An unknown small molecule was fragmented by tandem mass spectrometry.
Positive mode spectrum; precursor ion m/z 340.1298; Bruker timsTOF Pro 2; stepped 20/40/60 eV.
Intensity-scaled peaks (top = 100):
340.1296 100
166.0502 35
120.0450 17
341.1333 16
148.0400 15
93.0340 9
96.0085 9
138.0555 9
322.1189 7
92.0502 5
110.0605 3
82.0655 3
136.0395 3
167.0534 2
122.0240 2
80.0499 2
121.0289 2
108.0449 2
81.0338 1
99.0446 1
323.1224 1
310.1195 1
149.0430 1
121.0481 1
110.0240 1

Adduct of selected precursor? [M+H]+
Molecule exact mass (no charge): 339.1219
Give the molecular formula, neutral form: C18H17N3O4
Count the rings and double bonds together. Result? 12
Which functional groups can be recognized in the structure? amide, nitrile, benzene ring
Connectivity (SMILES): N#Cc1ccc(OC2CN(C(=O)c3ncoc3C3CCCO3)C2)cc1
Annotated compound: 4-({1-[5-(oxolan-2-yl)-1,3-oxazole-4-carbonyl]azetidin-3-yl}oxy)benzonitrile
